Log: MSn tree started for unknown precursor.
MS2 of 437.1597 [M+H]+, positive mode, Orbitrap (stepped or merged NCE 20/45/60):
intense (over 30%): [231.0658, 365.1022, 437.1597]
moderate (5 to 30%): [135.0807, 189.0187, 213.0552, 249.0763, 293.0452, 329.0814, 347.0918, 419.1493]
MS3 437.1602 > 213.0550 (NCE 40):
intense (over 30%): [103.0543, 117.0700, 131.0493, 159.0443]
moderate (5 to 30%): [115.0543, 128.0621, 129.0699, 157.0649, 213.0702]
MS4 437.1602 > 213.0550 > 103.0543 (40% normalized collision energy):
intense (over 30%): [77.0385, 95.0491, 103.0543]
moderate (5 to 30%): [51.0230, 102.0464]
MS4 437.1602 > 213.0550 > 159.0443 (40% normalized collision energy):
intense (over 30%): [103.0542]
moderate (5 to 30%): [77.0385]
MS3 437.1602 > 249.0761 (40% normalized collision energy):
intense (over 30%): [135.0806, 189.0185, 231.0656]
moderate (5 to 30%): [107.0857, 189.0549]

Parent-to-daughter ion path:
C25H25O7+ -(C12H16O4)-> C13H9O3+ -(C3H2O)-> C10H7O2+
C25H25O7+ -(C12H12O2)-> C13H13O5+
Empirical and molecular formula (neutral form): C25H24O7
Annotation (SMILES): CC(C)=CCc1c2c(c(O)c3c1OC1Oc4cc(O)ccc4C1(O)C3=O)C=CC(C)(C)O2
Identity: Erysenegalensein J
